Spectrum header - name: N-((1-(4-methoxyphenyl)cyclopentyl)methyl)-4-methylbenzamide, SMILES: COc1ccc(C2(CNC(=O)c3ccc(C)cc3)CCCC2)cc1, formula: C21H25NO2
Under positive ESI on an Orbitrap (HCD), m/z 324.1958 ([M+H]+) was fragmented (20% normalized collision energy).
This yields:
(93.0698,0.025) [C7H9+]
(119.0490,0.665) [C8H7O+]
(121.0647,0.533) [C8H9O+]
(136.0756,1.000) [C8H10NO+]
(189.1274,0.327) [C13H17O+]
(216.1384,0.240) [C14H18NO+]
(324.1958,0.378) [C21H26NO2+]
